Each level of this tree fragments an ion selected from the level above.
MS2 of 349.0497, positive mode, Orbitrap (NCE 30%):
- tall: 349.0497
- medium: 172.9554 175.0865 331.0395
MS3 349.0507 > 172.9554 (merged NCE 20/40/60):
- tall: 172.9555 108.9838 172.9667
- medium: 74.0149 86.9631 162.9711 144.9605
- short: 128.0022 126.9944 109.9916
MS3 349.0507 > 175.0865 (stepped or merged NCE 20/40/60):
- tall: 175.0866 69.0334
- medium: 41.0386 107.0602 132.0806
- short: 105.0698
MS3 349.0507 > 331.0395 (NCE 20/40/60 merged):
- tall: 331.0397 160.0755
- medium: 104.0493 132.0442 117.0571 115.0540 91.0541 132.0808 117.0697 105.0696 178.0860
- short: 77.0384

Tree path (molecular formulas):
C17H15Cl2N2O2+ -(C10H12N2O)-> C7H3Cl2O+
C17H15Cl2N2O2+ -(C7H4Cl2O)-> C10H11N2O+
C17H15Cl2N2O2+ -(H2O)-> C17H13Cl2N2O+
What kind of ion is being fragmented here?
[M+H]+
Provide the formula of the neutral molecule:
C17H14Cl2N2O2
Best-matching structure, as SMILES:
O=C(Nc1ccc(N2CCCC2=O)cc1)c1ccc(Cl)c(Cl)c1
